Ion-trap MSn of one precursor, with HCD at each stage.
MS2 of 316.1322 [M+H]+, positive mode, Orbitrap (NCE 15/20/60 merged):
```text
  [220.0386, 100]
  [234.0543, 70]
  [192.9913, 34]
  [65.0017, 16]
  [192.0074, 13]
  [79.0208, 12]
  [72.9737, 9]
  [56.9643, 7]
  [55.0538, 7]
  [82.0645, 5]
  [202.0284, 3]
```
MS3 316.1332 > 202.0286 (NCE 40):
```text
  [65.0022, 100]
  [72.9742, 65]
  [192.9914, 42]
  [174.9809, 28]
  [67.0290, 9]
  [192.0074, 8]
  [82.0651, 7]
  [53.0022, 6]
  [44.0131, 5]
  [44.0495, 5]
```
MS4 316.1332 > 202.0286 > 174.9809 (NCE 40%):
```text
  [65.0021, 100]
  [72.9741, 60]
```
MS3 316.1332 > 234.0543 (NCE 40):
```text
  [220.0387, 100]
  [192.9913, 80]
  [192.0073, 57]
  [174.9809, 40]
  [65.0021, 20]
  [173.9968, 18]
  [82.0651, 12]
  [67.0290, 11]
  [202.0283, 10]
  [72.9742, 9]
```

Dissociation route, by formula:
C13H22N3O4S+ -(C7H14O)-> C6H8N3O3S+
C13H22N3O4S+ -(C6H10)-> C7H12N3O4S+
{"formula": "C13H21N3O4S", "smiles": "C1CCCC(N(CC)S(=O)(=O)c2cc(C(=O)OC)n[nH]2)C1"}
